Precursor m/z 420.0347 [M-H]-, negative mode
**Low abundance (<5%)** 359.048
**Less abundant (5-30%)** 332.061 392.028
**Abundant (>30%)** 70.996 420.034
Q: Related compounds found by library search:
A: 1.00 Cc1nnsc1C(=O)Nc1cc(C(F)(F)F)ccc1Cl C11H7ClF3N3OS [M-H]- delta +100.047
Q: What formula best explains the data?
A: C15H9F6N5OS
Q: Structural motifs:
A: amide; benzene ring; pyrazole; trifluoromethyl
Q: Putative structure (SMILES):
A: Cc1nnsc1C(=O)Nc1ccc(-n2nc(C(F)(F)F)cc2C(F)(F)F)cc1
Q: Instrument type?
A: Orbitrap ID-X
Q: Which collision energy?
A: 20% (normalized)
